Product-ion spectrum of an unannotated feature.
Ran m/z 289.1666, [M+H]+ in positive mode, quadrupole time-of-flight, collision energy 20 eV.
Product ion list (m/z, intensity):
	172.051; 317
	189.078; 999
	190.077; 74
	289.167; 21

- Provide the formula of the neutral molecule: C15H20N4O2
- Predicted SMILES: CC(CO)(CCC)NC(=O)c1ncn(-c2ccccc2)n1
